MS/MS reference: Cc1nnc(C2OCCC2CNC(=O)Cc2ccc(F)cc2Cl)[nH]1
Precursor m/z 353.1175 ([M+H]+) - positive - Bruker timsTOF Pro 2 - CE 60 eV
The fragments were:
78.034 16
80.050 4
83.051 8
95.061 20
96.057 13
97.064 8
107.029 5
110.072 4
112.051 4
121.064 9
122.072 4
123.080 7
124.087 7
134.072 9
135.079 9
136.087 75
138.103 8
143.006 100
148.087 13
166.098 10
Ion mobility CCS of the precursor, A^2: 178.3
